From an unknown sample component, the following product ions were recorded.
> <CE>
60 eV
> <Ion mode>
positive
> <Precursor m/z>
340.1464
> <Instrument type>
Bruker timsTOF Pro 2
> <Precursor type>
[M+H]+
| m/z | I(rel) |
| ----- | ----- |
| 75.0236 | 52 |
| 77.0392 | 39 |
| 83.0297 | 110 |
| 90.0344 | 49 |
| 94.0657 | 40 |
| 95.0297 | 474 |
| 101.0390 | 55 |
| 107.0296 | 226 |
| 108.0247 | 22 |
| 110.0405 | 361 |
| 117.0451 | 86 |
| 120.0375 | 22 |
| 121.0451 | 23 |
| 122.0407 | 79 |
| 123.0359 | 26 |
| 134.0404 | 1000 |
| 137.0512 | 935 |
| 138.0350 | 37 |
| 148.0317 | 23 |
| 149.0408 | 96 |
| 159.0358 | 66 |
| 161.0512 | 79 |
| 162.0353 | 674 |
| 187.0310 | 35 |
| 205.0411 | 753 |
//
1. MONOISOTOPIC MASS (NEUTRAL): 339.1383
2. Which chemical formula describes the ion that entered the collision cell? C19H19FN3O2+
3. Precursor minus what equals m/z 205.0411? C9H13N
4. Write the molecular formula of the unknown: C19H18FN3O2
5. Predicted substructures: amide, benzene ring, pyrazole, aryl fluoride
6. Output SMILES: CC(C)n1[nH]c(-c2ccc(F)cc2)c(C(=O)Nc2ccccc2)c1=O
